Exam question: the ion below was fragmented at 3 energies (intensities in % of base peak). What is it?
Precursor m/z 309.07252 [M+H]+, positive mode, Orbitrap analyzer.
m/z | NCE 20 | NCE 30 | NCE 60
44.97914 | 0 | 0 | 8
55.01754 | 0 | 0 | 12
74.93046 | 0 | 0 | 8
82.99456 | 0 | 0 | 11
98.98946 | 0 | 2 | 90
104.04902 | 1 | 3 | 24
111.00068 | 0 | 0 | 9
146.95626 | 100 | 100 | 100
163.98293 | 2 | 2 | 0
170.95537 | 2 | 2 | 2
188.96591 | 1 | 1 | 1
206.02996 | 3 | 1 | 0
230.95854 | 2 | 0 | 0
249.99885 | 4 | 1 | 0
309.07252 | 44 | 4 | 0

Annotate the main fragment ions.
146.95626 C4H3O2S2+; 104.04902 C7H6N+; 82.99456 C4H3S+
Empirical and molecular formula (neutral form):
C14H16N2O2S2
Write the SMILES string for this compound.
O=S(=O)(NC(=NCCC)c1ccccc1)c1cccs1
Substance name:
N-[phenyl(propylamino)methylene]-2-thiophenesulfonamide
